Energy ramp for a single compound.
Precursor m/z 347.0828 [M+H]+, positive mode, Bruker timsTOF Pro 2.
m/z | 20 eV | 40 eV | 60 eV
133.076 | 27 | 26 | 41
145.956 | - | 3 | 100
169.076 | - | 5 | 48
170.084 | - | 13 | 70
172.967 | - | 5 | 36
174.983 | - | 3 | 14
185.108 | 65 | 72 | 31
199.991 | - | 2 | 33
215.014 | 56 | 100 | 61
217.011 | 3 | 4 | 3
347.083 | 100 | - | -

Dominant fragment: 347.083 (C17H17Cl2N4+) at low energy, 145.956 (C5H2Cl2N+) at high energy.
formula: C17H16Cl2N4
smiles: c1c(Cl)cnc(N2CCCC2c2nc3ccccc3n2C)c1Cl
name: 2-[1-(3,5-dichloropyridin-2-yl)pyrrolidin-2-yl]-1-methyl-1H-1,3-benzodiazole
